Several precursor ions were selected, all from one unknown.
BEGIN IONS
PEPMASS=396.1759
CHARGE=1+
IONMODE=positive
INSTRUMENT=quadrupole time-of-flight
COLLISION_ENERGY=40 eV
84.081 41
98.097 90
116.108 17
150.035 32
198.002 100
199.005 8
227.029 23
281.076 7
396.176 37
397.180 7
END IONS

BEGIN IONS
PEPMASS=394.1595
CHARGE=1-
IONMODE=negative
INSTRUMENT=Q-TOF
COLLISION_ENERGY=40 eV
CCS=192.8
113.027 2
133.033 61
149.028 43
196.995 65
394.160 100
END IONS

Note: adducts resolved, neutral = 395.1686 from 396.1759 as [M+H]+; 395.1668 from 394.1595 as [M-H]-.
formula: C19H26FN3O3S
fragments: from the [M-H]- precursor, 196.995 C8H4FNO2S-, 149.028 C5H9O3S-, 133.033 C5H9O2S-
smiles: O=S(=O)(c1c[nH]c2cccc(F)c12)N1CCC(OCCN2CCCC2)CC1
name: 4-fluoro-3-({4-[2-(pyrrolidin-1-yl)ethoxy]piperidin-1-yl}sulfonyl)-1H-indole
